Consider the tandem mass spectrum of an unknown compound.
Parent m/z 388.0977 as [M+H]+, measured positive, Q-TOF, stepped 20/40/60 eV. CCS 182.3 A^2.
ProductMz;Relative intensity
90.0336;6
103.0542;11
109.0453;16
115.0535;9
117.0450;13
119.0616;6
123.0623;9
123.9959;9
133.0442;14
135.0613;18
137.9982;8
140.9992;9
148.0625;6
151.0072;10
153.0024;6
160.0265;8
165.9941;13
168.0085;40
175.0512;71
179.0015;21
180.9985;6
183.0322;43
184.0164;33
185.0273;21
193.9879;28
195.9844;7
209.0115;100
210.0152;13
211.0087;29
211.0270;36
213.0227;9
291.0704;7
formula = C18H15ClFN5O2
smiles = COc1cc(-n2cnnn2)c(Cl)cc1C(=O)NC1CC1c1cccc(F)c1
